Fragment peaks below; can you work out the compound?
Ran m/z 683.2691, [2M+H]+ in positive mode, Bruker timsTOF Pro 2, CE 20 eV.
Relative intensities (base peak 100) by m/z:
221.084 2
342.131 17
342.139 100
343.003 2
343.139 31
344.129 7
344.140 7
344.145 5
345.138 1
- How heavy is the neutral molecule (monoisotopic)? 341.1297
- Write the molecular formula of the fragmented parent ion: C32H47N2O10S2+
- Give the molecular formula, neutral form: C16H23NO5S
- What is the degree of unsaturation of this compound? 6
- Present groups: amide; sulfone; methoxy; benzene ring
- Tentative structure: CCN(C(=O)CS(=O)(=O)c1cc(OC)c(OC)cc1C)C1CC1
